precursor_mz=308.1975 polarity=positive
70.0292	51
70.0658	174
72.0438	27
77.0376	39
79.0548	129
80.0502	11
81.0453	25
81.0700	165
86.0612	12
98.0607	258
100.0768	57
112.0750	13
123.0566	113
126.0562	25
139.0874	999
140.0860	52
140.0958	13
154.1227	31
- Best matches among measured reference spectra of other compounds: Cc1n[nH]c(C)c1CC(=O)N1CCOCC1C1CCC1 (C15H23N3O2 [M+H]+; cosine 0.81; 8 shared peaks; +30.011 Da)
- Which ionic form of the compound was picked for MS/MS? [M+H]+
- Candidate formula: C16H25N3O3
- Elemental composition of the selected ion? C16H26N3O3+
- Peaks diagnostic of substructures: 100.0768 = methylene-morpholinium
- Identify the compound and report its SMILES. Cc1noc(C)c1N(C)CC(=O)N1CCOC2CCCCC21
- Instrument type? Bruker timsTOF Pro 2
- Collision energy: 60 eV
- CCS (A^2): 177.1
